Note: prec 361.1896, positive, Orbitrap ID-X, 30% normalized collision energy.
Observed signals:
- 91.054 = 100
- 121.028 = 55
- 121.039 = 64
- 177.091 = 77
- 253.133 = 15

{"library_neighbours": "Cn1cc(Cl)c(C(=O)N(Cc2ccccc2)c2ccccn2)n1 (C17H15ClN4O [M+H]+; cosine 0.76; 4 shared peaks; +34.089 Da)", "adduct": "[M+H]+", "candidate_formulas": "C17H29ClN2O4 (+2.1 ppm), C11H21F5N8 (+3.9 ppm), C23H24N2O2 (-4.0 ppm), C14H26FN6O2P (-4.3 ppm); 27 CHNOPSFCl formulas within 5 ppm", "formula": "C23H24N2O2", "groups": "amide; benzene ring; pyridine", "smiles": "CC(C)COc1ccc(C(=O)N(Cc2ccccc2)c2ccccn2)cc1"}
